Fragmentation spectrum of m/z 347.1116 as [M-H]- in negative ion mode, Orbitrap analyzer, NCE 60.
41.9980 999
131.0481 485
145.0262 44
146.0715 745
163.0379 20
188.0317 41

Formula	C17H15F3N4O
Diagnostic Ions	41.9980 = cyanate
Name	N-(2-{3-METHYL-3H-IMIDAZO[4,5-B]PYRIDIN-2-YL}ETHYL)-4-(TRIFLUOROMETHYL)BENZAMIDE
Smiles	C(=O)(NCCc1nc2cccnc2n1C)c1ccc(C(F)(F)F)cc1
